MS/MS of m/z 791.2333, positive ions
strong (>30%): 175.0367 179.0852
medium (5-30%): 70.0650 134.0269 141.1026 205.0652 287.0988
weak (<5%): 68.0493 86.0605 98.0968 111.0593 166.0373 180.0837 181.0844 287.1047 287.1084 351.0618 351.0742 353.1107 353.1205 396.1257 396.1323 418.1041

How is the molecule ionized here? [2M+H]+
MolecularFormula: C15H20F3N3O4S
Label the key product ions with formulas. 175.0367 C8H6F3O+, 134.0269 C4H8NO2S+, 70.0650 C4H8N+
SMILES: CCNS(=O)(=O)C1CCN(C(=O)NCc2ccc(OC(F)(F)F)cc2)C1
State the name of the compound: 3-(ethylsulfamoyl)-N-{[4-(trifluoromethoxy)phenyl]methyl}pyrrolidine-1-carboxamide
Instrument: Bruker timsTOF Pro 2
Which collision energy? 60 eV
CCS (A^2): 260.8
